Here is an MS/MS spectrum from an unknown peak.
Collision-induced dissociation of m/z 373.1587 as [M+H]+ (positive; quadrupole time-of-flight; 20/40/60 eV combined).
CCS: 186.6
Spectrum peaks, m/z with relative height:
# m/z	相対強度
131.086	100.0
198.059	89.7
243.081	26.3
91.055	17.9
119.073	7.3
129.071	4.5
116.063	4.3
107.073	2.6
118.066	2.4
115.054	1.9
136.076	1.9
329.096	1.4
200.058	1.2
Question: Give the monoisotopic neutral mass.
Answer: 372.1508
Question: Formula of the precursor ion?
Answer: C20H25N2O3S+
Question: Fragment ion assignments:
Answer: 198.059 C9H12NO2S+, 131.086 C10H11+, 129.071 C10H9+, 119.073 C8H9N+, 91.055 C7H7+
Question: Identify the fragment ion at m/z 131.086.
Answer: C10H11+
Question: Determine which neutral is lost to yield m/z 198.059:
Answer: C11H13NO
Question: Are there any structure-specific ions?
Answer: 91.055 = benzyl/tropylium
Question: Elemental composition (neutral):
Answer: C20H24N2O3S
Question: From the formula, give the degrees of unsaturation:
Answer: 10
Question: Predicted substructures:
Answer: amide, aniline nitrogen, benzene ring
Question: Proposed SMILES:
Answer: O=C(CNc1cc(S(C)(=O)=O)ccc1C)NC1CCCc2ccccc21
